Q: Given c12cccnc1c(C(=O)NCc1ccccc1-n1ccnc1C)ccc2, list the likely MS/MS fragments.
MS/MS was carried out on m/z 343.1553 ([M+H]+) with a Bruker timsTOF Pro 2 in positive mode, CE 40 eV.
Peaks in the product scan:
103.0544 25
128.0501 152 C9H6N+
130.0657 164 C9H8N+
156.0451 999 C10H6NO+
171.0918 30 C11H11N2+
Ion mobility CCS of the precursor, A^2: 179.8
